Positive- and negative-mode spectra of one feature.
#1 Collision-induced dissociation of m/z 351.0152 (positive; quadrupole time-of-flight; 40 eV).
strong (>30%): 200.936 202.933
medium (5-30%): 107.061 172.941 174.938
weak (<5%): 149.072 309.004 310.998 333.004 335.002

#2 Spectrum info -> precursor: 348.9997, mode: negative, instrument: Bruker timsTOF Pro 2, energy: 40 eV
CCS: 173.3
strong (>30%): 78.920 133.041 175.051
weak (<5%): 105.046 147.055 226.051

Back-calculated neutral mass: 350.0079 from 351.0152 as [M+H]+, 350.0070 from 348.9997 as [M-H]-.
FORMULA: C15H12BrFN2O2
FRAGMENTS: from the [M+H]+ precursor, 200.936 C7H3BrFO+, 172.941 C6H3BrF+
SMILES: CC(=O)Nc1ccc(NC(=O)c2ccc(F)cc2Br)cc1
